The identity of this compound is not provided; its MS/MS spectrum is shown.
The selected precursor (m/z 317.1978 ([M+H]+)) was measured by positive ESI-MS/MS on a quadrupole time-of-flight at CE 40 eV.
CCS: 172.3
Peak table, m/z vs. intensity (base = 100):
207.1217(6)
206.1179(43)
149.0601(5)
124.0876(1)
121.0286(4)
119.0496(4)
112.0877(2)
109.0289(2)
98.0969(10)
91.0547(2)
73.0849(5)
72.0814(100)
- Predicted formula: C17H24N4O2
- Which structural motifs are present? tertiary amine, benzene ring
- Predicted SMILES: CCN(Cc1nnc(C)n1CC)CC1COc2ccccc2O1
- Known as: [(2,3-dihydro-1,4-benzodioxin-2-yl)methyl](ethyl)[(4-ethyl-5-methyl-4H-1,2,4-triazol-3-yl)methyl]amine
